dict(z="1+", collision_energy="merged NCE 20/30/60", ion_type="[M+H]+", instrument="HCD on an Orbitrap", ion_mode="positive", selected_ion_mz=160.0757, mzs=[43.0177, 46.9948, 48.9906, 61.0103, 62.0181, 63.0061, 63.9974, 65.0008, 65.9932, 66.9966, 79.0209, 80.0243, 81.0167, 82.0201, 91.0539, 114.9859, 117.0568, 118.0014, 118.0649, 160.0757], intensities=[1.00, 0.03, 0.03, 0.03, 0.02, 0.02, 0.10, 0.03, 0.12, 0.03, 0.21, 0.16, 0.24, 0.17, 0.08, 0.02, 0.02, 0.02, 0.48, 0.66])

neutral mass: 159.0684
precursor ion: C10H10NO+
fragments: 118.0649 C8H8N+, 43.0177 C2H3O+
formula: C10H9NO
rdbe: 7
class: Indoles and derivatives
np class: Alkaloids / Tryptophan alkaloids / Simple indole alkaloids
groups: ketone, benzene ring, indole
smiles: CC(=O)c1c[nH]c2ccccc12
name: 3-Acetylindole
reported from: Strychnos cathayensis
